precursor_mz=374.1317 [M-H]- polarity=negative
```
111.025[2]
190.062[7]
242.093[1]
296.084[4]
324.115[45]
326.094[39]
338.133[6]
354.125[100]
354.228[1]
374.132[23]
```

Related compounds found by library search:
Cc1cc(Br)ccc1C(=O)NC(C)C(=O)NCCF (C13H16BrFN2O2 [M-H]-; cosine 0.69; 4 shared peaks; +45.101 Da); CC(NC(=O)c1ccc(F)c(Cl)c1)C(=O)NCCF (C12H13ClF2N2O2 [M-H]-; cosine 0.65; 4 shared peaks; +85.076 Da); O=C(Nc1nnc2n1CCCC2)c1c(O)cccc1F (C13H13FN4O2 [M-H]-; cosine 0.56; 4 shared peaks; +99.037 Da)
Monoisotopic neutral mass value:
375.1394
Formulas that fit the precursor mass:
C9H26ClN9OS2 (-0.1 ppm), C14H20ClF2N7O (+1.0 ppm), C19H19F2N3O3 (-1.3 ppm), C16H26ClN3O3S (+1.7 ppm), C11H27Cl2N7OS (+4.0 ppm); 52 CHNOPSFCl formulas within 5 ppm
Determine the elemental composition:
C19H19F2N3O3
Product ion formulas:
354.125 C19H17FN3O3-; 326.094 C17H13FN3O3-; 324.115 C18H15FN3O2-; 296.084 C16H11FN3O2-; 190.062 C9H8N3O2-
Proposed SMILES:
c1(F)cccc(F)c1C1(C(=O)NCc2nc3c(c(=O)[nH]2)COCC3)CCC1
Instrument:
Orbitrap ID-X
Energy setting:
NCE 20%
